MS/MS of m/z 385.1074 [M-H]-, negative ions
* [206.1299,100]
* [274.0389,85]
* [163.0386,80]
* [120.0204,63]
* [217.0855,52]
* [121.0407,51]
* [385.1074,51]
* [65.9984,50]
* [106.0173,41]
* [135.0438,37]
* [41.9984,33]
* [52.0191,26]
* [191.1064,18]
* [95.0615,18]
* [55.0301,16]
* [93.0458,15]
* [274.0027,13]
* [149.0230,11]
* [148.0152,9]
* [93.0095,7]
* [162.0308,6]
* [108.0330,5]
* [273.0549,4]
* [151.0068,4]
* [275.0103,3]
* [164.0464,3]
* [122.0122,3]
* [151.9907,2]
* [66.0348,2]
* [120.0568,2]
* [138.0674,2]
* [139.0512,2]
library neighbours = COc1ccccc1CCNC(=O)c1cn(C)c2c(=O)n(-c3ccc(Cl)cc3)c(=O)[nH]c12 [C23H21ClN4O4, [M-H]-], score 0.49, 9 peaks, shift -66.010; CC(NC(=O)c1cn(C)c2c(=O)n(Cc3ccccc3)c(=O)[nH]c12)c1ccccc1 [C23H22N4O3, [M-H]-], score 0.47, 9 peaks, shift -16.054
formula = C19H19ClN4O3
fragments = 274.0389 C13H9ClN3O2-; 52.0191 C3H2N-; 41.9984 CNO-
diagnostic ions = 41.9984 = cyanate
rdbe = 12
smiles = Cn1cc(C(=O)NC2CCCC2)c2[nH]c(=O)n(-c3ccc(Cl)cc3)c(=O)c21
instrument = Orbitrap ID-X, MSn scans merged into one pseudo-MS2
collision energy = NCE 20/40/60 merged
